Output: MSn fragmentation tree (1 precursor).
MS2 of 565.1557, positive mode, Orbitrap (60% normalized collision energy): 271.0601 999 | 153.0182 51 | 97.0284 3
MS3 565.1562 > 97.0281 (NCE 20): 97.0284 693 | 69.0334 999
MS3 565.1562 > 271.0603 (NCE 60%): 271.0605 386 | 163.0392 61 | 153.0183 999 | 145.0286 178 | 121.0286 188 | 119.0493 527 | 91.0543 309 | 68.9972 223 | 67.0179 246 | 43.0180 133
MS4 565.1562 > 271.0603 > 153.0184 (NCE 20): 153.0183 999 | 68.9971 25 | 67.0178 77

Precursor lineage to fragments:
C26H29O14+ -(C21H24O12)-> C5H5O2+
C26H29O14+ -(C11H18O9)-> C15H11O5+ -(C8H6O)-> C7H5O4+
What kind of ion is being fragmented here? [M+H]+. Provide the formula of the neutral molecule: C26H28O14. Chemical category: Flavonoids / Flavonoid glycosides. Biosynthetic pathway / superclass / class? Shikimates and Phenylpropanoids > Flavonoids. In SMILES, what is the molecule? O=c1cc(-c2ccc(O)cc2)oc2cc(OC3OC(CO)C(O)C(O)C3OC3OCC(O)(CO)C3O)cc(O)c12. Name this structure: apiin.
